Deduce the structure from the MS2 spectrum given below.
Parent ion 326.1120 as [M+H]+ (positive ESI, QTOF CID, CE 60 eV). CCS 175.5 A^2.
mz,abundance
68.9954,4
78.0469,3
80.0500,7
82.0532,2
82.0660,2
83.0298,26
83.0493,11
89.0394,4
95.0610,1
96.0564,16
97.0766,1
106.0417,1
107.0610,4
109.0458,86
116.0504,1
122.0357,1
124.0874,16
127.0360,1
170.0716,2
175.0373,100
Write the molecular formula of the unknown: C15H14F3N3O2. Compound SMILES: O=C(Cc1cccc(OC(F)(F)F)c1)Nc1cc(C2CC2)n[nH]1.
